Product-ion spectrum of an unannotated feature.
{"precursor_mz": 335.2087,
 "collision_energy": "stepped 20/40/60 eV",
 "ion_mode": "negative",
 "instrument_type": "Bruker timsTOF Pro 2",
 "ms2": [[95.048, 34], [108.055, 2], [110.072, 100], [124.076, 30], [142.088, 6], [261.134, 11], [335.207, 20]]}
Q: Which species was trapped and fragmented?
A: [M-H]-
Q: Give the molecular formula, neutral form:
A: C17H28N4O3
Q: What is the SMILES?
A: Cc1cc(NC(=O)N2CC(C(=O)OC(C)(C)C)CCC2C)n(C)n1
